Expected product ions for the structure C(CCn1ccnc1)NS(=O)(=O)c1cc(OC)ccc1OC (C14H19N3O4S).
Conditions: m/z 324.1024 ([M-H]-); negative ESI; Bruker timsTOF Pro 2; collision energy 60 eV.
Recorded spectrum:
108.0219 999
123.0081 392
67.0310 270 C3H3N2-
122.0244 155
92.0264 100
124.0162 95
95.0136 89
79.0191 89
171.9834 84
121.0294 73 C7H5O2-
137.0236 48
135.0437 32 C8H7O2-
